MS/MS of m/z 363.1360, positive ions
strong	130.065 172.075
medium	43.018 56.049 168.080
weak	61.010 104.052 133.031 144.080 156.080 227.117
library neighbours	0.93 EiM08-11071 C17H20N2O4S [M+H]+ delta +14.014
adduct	[M+H]+
candidate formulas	C9H21F3N8S2 (+1.3 ppm), C18H22N2O4S (-3.6 ppm), C16H16F2N6O2 (-4.3 ppm); 51 CHNOPSFCl formulas within 5 ppm
formula	C18H22N2O4S
fragments	172.075 C11H10NO+, 168.080 C12H10N+, 130.065 C9H8N+
diagnostic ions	130.065 = indolylmethyl (quinolinium)
smiles	CSCCC(NC(=O)CCn1cc(C(C)=O)c2ccccc21)C(=O)O
name	(2S)-2-[3-(3-acetylindol-1-yl)propanoylamino]-4-methylsulfanylbutanoic acid
instrument	Orbitrap ID-X
collision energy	NCE 60
